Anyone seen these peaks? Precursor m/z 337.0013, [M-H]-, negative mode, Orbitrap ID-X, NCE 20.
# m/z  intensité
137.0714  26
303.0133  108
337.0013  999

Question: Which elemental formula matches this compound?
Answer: C14H15BrN2OS
Question: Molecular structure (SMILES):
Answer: CCc1c(C)[nH]c(SCc2ccc(Br)cc2)nc1=O
